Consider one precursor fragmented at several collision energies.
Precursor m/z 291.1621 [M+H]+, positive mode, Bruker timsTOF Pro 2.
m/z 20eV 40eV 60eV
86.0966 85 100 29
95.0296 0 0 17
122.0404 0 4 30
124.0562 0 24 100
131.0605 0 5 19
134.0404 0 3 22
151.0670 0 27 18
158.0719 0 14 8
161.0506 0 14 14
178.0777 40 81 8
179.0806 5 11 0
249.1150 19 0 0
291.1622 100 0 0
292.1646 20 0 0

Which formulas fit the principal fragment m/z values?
249.1150 C12H14FN4O+; 178.0777 C9H9FN3+; 161.0506 C9H6FN2+; 95.0296 C6H4F+; 86.0966 C5H12N+
Elemental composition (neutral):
C15H19FN4O
Any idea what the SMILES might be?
CC(C)N(C)CC(=O)Nc1cnn(-c2ccccc2F)c1
